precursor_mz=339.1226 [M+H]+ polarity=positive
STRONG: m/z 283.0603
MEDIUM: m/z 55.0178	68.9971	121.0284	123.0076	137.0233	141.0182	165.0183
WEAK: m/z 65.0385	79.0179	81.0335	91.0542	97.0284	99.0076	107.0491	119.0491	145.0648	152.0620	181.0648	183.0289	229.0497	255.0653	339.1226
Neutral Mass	338.1154
Formula	C20H18O5
Fragments	283.0603 C16H11O5+; 255.0653 C15H11O4+; 91.0542 C7H7+
Diagnostic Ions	91.0542 = benzyl/tropylium
Class	Phenylpropanoids and polyketides / Isoflavonoids
Np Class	Shikimates and Phenylpropanoids; Isoflavonoids; Isoflavones
Smiles	CC(C)=CCc1c(O)cc2occ(-c3ccc(O)cc3)c(=O)c2c1O
Name	Wighteone
Reported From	Lupinus albus, Erythrina suberosa, Erythrina variegata, Maclura cochinchinensis and others
Instrument	Orbitrap ID-X, MSn scans merged into one pseudo-MS2
Collision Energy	NCE 20/30/40/60 merged
